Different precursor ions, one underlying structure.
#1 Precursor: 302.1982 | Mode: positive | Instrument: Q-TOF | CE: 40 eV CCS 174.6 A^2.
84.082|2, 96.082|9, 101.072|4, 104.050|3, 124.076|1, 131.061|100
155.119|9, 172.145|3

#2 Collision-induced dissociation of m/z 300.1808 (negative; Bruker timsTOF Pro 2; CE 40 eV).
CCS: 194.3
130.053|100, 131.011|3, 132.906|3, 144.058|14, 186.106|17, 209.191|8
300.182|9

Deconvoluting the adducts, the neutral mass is 301.1909 from 302.1982 as [M+H]+; 301.1881 from 300.1808 as [M-H]-.
1. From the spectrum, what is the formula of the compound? C16H23N5O
2. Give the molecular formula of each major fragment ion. from the [M-H]- precursor, 130.053 C8H6N2-
3. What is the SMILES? CNC(=O)CN1CCC(NCc2ccc3[nH]cnc3c2)CC1
